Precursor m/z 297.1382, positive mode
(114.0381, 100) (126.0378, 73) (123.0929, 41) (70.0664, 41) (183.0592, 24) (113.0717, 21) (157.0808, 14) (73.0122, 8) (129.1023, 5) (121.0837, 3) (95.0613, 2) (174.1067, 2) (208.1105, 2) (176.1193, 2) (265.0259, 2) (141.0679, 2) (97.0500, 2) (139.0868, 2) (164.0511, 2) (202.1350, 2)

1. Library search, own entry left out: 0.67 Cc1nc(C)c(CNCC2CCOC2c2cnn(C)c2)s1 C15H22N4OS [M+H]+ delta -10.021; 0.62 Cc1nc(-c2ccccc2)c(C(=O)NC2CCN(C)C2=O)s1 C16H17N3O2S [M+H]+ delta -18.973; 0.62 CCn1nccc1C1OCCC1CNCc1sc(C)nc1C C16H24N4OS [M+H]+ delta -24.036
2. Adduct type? [M+H]+
3. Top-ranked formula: C13H20N4O2S
4. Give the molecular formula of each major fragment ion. 183.0592 C8H11N2OS+, 157.0808 C7H13N2S+, 129.1023 C6H13N2O+, 126.0378 C6H8NS+, 123.0929 C7H11N2+, 114.0381 C5H8NS+, 113.0717 C5H9N2O+, 70.0664 C4H8N+
5. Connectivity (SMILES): Cc1cnc(CCN(C)C(=O)C2CCCN2C(N)=O)s1
6. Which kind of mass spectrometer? Bruker timsTOF Pro 2
7. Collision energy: 40 eV
8. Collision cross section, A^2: 161.6
